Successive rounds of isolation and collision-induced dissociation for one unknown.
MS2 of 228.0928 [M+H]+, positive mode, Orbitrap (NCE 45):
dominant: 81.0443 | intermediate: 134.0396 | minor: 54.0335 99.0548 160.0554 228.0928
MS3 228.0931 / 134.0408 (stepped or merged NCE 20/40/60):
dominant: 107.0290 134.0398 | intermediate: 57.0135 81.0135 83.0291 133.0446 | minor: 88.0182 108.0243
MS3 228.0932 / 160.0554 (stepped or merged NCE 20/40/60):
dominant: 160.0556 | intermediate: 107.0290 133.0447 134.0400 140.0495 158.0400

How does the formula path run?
C13H11FN3+, minus C5H6N2 gives C8H5FN+
C13H11FN3+, minus C3H4N2 gives C10H7FN+
Composition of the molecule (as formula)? C13H10FN3
What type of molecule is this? Benzenoids > Benzene and substituted derivatives > Benzonitriles
Proposed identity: osilodrostat
Give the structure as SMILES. N#Cc1ccc(C2CCc3cncn32)c(F)c1
